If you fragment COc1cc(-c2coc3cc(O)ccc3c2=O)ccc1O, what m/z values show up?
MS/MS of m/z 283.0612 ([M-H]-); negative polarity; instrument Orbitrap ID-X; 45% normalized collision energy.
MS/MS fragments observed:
strong (>30%): 268.0368
medium (5-30%): 211.0392 240.0420 239.0342
weak (<5%): 184.0521 283.0604 267.0292 224.0471
